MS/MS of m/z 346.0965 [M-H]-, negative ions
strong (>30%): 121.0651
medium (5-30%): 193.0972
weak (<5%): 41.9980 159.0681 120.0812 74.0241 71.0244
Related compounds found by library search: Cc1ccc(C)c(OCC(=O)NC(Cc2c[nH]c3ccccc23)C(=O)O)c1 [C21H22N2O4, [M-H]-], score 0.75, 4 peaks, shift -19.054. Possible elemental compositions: C17H18ClN3O3 (+0.3 ppm), C14H22Cl2F3NO (+2.1 ppm), C15H23ClNO4P (-4.5 ppm); 38 CHNOPSFCl formulas within 5 ppm. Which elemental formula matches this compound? C17H18ClN3O3. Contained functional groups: amide; urea; benzene ring; aryl chloride. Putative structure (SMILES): c1cc(C)c(C)c(OCC(=O)NNC(=O)Nc2cccc(Cl)c2)c1. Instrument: Orbitrap ID-X. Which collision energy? NCE 30.
